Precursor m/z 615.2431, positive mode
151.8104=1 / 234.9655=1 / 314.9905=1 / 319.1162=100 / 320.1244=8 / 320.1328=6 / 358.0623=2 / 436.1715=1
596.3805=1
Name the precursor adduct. [2M+Na]+
Provide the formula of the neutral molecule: C16H16N4O2
Fragment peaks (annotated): 319.1162 C16H16N4NaO2+
Which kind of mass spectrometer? Bruker timsTOF Pro 2
CE: 40 eV
CCS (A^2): 278.8
